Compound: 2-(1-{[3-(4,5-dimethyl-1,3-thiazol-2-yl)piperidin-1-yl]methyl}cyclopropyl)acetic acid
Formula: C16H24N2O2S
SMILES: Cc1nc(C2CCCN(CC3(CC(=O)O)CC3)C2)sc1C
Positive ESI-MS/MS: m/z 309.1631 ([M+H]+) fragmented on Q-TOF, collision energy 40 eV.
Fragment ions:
- +++ >30%: 168.085 [C9H14NS+]; 140.054 [C7H10NS+]; 197.112 [C10H17N2S+]
- ++ 5-30%: 128.053 [C6H10NS+]; 180.085 [C10H14NS+]; 126.038 [C6H8NS+]; 209.111 [C11H17N2S+]; 71.050 [C4H7O+]; 309.164 [C16H25N2O2S+]; 154.069 [C8H12NS+]; 156.103 [C8H14NO2+]; 166.069 [C9H12NS+]; 291.154 [C16H23N2OS+]; 96.081 [C6H10N+]
- + <5%: 195.096 [C10H15N2S+]; 249.142 [C14H21N2S+]; 113.061 [C6H9O2+]
